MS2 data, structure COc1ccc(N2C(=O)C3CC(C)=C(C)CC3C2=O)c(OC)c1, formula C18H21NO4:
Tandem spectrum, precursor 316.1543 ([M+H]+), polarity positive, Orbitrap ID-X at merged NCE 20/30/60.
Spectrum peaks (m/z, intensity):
Ion m/z    height [%]
316.1540   100
109.1009   74
154.0859   42
152.0703   40
107.0852   38
124.0754   32
288.1593   19
67.0539    18
93.0570    14
92.0491    13
91.0539    13
135.0801   9
180.0653   8
139.0625   8
109.0519   8
79.0539    8
